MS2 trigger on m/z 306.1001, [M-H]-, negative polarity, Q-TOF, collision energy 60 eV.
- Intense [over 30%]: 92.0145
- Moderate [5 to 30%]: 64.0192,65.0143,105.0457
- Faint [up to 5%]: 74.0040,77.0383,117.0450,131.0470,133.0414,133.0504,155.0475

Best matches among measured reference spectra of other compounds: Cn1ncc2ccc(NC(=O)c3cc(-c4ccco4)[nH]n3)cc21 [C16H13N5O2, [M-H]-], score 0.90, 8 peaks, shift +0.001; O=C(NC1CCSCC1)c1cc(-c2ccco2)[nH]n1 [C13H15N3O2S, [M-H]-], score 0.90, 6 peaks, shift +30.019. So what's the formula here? C16H13N5O2. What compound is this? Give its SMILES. Cn1cnc2ccc(NC(=O)c3cc(-c4ccco4)[nH]n3)cc21.
